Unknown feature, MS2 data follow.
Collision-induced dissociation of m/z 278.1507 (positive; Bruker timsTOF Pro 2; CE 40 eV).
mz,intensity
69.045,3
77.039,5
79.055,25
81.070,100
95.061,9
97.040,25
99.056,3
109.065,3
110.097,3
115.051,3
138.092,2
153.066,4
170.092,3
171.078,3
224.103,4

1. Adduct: [M+H]+
2. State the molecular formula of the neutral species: C14H19N3O3
3. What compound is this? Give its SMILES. n1oc(COC2CN(C(=O)C3CC=CCC3)C2)nc1C
4. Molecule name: 5-({[1-(cyclohex-3-ene-1-carbonyl)azetidin-3-yl]oxy}methyl)-3-methyl-1,2,4-oxadiazole
